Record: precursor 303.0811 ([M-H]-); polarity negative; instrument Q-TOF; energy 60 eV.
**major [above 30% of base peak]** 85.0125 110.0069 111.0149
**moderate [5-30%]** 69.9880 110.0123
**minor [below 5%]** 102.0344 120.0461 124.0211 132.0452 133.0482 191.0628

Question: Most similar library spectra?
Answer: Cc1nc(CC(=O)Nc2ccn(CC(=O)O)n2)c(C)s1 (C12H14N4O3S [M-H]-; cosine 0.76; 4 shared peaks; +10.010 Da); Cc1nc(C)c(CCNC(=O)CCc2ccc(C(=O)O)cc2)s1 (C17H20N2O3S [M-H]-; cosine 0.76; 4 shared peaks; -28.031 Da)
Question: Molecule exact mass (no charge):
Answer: 304.0882
Question: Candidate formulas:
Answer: C15H16N2O3S (+0.7 ppm), C11H19ClF2O5 (-1.7 ppm), C15H13FN2O4 (+8.0 ppm); 60 CHNOPSFCl formulas within 10 ppm
Question: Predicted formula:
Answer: C15H16N2O3S
Question: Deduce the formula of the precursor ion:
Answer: C15H15N2O3S-
Question: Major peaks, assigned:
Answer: 111.0149 C5H5NS-; 110.0069 C5H4NS-
Question: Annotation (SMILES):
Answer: Cc1nc(C)c(CCNC(=O)c2cccc(C(=O)O)c2)s1
